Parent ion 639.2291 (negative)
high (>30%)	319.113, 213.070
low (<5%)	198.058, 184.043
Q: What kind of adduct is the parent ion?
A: [2M-H]-
Q: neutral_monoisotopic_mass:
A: 320.1195
Q: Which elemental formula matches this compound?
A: C16H20N2O3S
Q: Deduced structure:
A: Cc1ccc(S(=O)(=O)NCc2ccc(O)cc2)cc1N(C)C
Q: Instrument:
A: Bruker timsTOF Pro 2
Q: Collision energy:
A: stepped 20/40/60 eV
Q: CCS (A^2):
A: 248.7
